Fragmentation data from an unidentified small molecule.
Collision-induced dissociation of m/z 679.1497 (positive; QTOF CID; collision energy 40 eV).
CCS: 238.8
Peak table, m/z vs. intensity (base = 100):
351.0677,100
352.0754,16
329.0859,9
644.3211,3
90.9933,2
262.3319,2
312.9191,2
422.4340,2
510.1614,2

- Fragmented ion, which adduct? [2M+Na]+
- Which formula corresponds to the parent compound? C15H15ClF2N2O2
- Structure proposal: Cc1noc(C)c1C(C)(C)NC(=O)c1ccc(Cl)c(F)c1F
- Common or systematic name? 4-chloro-N-[2-(3,5-dimethyl-1,2-oxazol-4-yl)propan-2-yl]-2,3-difluorobenzamide
